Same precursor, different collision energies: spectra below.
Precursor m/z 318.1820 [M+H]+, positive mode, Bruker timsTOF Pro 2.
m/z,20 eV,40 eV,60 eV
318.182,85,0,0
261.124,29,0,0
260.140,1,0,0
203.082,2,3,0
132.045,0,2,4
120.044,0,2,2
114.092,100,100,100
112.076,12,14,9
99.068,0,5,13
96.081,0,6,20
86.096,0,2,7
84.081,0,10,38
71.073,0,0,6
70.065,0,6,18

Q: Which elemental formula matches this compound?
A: C17H23N3O3
Q: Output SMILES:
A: CC1CN(CC(=O)Nc2cccc(C(=O)NC3CC3)c2)CCO1
